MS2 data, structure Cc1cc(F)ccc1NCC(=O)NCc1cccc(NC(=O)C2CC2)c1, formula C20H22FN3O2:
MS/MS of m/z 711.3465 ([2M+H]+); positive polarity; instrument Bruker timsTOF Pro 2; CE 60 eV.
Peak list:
- 138.072 | 37 <C8H9FN+>
- 146.098 | 3
- 174.092 | 100
- 175.089 | 3
- 191.116 | 6 <C11H15N2O+>
- 191.120 | 18
